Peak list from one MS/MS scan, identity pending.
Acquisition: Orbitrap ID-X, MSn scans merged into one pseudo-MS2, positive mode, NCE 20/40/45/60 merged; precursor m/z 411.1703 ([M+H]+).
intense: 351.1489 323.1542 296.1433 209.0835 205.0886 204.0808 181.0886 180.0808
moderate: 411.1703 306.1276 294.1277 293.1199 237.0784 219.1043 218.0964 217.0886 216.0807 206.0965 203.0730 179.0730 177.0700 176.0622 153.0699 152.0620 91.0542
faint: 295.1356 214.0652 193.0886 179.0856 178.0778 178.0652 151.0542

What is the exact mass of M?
410.1630
Composition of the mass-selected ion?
C26H23N2O3+
Q: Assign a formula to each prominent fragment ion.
351.1489 C24H19N2O+; 323.1542 C23H19N2+; 216.0807 C16H10N+; 206.0965 C15H12N+; 205.0886 C15H11N+; 204.0808 C15H10N+; 203.0730 C15H9N+; 91.0542 C7H7+
Give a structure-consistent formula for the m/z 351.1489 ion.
C24H19N2O+
How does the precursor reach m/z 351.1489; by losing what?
C2H4O2
Motif-indicating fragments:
91.0542 = benzyl/tropylium
Elemental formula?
C26H22N2O3
How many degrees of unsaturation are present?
17
Compound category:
Organic acids and derivatives > Carboxylic acids and derivatives > Amino acids, peptides, and analogues
Can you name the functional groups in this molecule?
ester, amide, methoxy, benzene ring, pyridine
Structure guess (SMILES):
COC(=O)C(Cc1ccccc1)NC(=O)c1cc(-c2ccccc2)nc2ccccc12
